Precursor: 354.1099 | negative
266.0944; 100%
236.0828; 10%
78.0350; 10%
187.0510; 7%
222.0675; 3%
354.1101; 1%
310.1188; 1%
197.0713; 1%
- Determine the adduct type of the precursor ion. [M-H]-
- Formulas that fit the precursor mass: C18H17N3O5 (+1.0 ppm), C11H14FN9O4 (+5.3 ppm), C9H19F5N5O2P (-7.0 ppm); 88 CHNOPSFCl formulas within 10 ppm
- Suggest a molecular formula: C18H17N3O5
- What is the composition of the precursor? C18H16N3O5-
- Neutral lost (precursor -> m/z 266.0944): C3H4O3
- Does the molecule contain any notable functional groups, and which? carboxylic acid, amide, benzene ring, pyridine, morpholine
- What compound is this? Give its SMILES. O=C(Nc1cccc(C(=O)N2CCOC(C(=O)O)C2)c1)c1cccnc1
- Which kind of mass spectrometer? Bruker timsTOF Pro 2
- Which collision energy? 40 eV
- CCS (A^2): 179.7
